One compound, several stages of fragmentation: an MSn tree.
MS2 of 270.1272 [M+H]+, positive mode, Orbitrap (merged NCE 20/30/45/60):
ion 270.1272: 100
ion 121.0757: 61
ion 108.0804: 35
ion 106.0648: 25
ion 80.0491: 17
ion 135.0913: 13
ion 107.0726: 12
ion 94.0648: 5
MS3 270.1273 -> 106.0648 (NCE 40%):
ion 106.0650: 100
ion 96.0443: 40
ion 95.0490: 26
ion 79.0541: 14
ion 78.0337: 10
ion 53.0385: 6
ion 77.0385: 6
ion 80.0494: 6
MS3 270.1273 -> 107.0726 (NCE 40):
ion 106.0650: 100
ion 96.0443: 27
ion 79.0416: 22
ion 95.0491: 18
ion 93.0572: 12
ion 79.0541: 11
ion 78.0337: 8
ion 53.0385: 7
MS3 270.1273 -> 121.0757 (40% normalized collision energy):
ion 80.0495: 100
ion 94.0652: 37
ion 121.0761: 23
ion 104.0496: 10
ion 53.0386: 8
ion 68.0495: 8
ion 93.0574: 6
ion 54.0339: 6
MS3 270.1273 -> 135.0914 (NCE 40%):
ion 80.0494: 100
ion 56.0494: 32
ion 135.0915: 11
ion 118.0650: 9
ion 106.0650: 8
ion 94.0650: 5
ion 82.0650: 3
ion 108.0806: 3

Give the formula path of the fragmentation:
C12H20N3O2S+ -(C5H12N2O2S)-> C7H8N+
C12H20N3O2S+ -(C5H11N2O2S)-> C7H9N+
C12H20N3O2S+ -(C5H11NO2S)-> C7H9N2+
C12H20N3O2S+ -(C4H9NO2S)-> C8H11N2+
Formula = C12H19N3O2S
Smiles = CC(c1cccnc1)N(C)S(=O)(=O)N1CCCC1
Name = N-methyl-N-[1-(pyridin-3-yl)ethyl]pyrrolidine-1-sulfonamide
